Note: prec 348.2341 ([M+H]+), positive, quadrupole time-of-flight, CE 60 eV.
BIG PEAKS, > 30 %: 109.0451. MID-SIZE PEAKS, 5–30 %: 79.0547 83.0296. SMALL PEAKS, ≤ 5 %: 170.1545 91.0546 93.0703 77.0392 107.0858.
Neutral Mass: 347.2261
Precursor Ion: C21H31FNO2+
Fragments: 170.1545 C10H20NO+, 109.0451 C7H6F+, 79.0547 C6H7+
Diagnostic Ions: 109.0451 = fluorobenzyl; 91.0546 = benzyl/tropylium
Formula: C21H30FNO2
Rdbe: 7
Groups: amide, alcohol, benzene ring, piperidine, aryl fluoride
Smiles: CC(CCc1ccccc1F)C(=O)N1CCC2(CCC(O)CC2)CC1
